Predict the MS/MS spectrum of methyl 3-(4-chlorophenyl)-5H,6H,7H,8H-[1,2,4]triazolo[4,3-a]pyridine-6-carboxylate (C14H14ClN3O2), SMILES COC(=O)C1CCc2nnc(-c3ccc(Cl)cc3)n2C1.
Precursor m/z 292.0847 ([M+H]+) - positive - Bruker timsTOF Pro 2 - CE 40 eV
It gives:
tall, >30%: 232.0641 [C12H11ClN3+]; 292.0857 [C14H15ClN3O2+] | medium, 5-30%: 95.0608; 138.0110; 192.0335 [C9H7ClN3+]; 206.0484 [C10H9ClN3+]; 218.0488 [C11H9ClN3+]; 230.0486 [C12H9ClN3+]; 260.0593 [C13H11ClN3O+] | short, <5%: 78.0342; 153.0214; 165.0220; 193.0405; 217.0408
